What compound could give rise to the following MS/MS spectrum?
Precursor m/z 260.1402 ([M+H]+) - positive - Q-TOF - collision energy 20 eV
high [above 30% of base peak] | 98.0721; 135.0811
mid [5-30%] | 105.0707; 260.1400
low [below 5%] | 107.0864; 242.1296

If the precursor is [M+H]+, then M = 260.1402 - 1.0073 = 259.1329 Da.
13 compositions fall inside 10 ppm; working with C14H17N3O2 (+3.3 ppm; RDBE 8).
Observed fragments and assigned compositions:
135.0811 C9H11O+, loss of C5H7N3O
105.0707 C8H9+, loss of C6H9N3O2
98.0721 C4H8N3+, loss of C10H10O2
Note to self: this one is COc1ccc(C)cc1CC(=O)Nc1cc(C)n[nH]1, C14H17N3O2.
